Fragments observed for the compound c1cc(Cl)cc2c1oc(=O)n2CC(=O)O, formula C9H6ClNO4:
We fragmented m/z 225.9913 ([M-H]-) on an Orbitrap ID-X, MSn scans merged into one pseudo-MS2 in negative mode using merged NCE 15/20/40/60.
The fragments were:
{"mz": [126.0114,126.9954,151.9906,154.0062,167.9854,182.0010],
 "y": [0.020,0.034,0.071,1.000,0.040,0.479]}
